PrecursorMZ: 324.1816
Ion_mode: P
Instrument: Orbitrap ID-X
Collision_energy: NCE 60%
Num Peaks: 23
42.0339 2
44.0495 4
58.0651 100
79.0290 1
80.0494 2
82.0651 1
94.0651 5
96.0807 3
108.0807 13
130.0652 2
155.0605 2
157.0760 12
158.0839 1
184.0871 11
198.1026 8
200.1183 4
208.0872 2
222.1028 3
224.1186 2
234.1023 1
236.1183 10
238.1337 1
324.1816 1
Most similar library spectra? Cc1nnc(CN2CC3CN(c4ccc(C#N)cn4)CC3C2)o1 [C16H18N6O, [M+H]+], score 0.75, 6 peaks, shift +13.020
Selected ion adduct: [M+H]+
So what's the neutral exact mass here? 323.1746
Predicted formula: C18H21N5O
Best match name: 2-[5-(6-phenylpyridazin-3-yl)-octahydropyrrolo[3,4-c]pyrrol-2-yl]acetamide
Propose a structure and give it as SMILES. NC(=O)CN1CC2CN(c3ccc(-c4ccccc4)nn3)CC2C1
